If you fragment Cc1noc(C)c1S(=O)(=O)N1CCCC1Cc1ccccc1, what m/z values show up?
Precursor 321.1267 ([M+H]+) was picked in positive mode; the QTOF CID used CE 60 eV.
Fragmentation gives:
Small peaks, up to 5%: 65.0385 97.0531 103.0548 143.0851
Mid-size peaks, 5 to 30%: 70.0650 105.0701 115.0552 117.0702 128.0626 129.0698 130.0765 160.0064
Big peaks, over 30%: 91.0549 117.9967
CCS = 161.8
